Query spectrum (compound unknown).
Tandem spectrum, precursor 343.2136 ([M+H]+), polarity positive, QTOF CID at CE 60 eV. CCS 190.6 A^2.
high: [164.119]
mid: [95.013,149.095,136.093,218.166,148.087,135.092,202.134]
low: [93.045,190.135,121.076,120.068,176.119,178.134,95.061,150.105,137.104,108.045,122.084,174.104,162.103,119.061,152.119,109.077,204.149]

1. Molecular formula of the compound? C19H26N4O2
2. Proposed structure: Cc1cc(N2CCC(N(C)C(=O)c3ccco3)CC2)nc(C(C)C)n1
3. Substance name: N-methyl-N-{1-[6-methyl-2-(propan-2-yl)pyrimidin-4-yl]piperidin-4-yl}furan-2-carboxamide
